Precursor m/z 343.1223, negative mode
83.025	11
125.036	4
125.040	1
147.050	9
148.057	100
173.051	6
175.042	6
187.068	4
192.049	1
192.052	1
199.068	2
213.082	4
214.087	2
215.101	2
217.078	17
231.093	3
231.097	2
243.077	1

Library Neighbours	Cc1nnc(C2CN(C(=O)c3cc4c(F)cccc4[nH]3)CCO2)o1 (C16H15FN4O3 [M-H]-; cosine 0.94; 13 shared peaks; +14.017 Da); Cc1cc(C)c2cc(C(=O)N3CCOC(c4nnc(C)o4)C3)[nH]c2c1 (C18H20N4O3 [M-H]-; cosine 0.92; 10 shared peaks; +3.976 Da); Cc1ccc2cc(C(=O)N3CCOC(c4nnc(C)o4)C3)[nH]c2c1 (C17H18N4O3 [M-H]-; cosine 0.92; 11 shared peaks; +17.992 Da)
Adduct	[M-H]-
Neutral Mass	344.1285
Formula	C17H17FN4O3
Smiles	Cc1nnc(C2CN(C(=O)c3cc4c(C)cc(F)cc4[nH]3)CCO2)o1
Instrument	Bruker timsTOF Pro 2
Collision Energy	40 eV
Ccs	178.9
